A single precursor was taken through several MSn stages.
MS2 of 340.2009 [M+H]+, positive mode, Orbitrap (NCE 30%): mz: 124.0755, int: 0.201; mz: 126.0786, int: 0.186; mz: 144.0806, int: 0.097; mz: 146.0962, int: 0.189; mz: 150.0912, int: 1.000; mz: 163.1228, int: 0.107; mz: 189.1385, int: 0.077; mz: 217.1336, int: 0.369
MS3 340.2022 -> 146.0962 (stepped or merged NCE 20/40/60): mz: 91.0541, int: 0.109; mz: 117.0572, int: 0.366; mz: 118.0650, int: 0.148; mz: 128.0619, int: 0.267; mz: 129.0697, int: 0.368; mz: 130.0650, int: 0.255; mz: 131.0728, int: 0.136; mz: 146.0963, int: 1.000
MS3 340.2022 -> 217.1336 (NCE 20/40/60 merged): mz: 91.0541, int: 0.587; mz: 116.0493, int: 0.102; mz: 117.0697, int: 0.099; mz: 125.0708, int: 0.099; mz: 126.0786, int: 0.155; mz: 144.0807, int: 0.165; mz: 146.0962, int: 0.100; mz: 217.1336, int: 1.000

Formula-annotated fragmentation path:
C20H26N3O2+ -(C10H14N2O2)-> C10H12N+
C20H26N3O2+ -(C7H9NO)-> C13H17N2O+
Question: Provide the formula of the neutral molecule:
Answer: C20H25N3O2
Question: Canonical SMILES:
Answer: CCC(Cc1ccccc1)=NNC(=O)C(C)Nc1ccccc1OC
